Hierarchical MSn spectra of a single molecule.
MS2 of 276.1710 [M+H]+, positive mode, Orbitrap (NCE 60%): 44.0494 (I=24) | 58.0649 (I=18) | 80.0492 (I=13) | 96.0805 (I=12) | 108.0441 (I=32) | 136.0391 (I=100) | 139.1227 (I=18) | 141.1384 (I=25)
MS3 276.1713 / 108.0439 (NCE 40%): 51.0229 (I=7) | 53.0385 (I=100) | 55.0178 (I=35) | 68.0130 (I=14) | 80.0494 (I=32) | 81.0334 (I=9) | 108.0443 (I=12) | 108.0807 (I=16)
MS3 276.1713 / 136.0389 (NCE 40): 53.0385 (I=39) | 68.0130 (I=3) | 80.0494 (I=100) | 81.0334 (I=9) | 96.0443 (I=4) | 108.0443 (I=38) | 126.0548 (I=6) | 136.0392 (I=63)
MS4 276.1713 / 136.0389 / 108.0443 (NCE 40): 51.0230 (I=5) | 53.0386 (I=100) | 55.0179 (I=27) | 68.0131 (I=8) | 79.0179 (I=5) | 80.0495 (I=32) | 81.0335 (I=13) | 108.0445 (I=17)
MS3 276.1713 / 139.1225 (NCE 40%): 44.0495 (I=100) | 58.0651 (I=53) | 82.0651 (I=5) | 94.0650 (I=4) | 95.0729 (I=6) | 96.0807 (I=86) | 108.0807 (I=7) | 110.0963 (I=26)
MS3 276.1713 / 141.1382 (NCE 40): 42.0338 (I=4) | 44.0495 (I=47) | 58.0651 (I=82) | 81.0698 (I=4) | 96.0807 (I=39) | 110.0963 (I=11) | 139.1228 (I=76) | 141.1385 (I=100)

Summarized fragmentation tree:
C15H22N3O2+, minus C9H16N2O gives C6H6NO+
C15H22N3O2+, minus C8H16N2 gives C7H6NO2+, minus CO gives C6H6NO+
C15H22N3O2+, minus C7H7NO2 gives C8H15N2+
C15H22N3O2+, minus C7H5NO2 gives C8H17N2+
Deduce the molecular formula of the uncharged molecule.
C15H21N3O2
Best-matching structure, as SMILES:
CN1CC2CN(C(=O)Cc3cncc(O)c3)CC2(C)C1
